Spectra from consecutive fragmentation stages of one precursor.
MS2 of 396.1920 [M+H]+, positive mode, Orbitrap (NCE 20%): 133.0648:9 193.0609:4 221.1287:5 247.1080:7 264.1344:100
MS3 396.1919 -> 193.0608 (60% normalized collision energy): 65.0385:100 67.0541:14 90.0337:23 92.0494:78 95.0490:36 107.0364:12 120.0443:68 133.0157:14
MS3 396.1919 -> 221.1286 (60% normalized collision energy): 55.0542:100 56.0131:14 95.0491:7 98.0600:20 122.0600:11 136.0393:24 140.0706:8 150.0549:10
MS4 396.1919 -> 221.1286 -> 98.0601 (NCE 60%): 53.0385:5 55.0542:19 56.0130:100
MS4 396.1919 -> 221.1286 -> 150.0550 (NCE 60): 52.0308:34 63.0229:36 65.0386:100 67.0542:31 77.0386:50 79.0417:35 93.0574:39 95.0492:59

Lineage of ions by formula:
C22H26N3O4+ -(C13H17NO)-> C9H9N2O3+
C22H26N3O4+ -(C10H9NO2)-> C12H17N2O2+ -(C7H9NO)-> C5H8NO+
C22H26N3O4+ -(C10H9NO2)-> C12H17N2O2+ -(C4H9N)-> C8H8NO2+
Q: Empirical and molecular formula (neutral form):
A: C22H25N3O4
Q: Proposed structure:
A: COc1ccc(C(=O)N2CCCC2)cc1NC(=O)NC1c2ccccc2CC1O
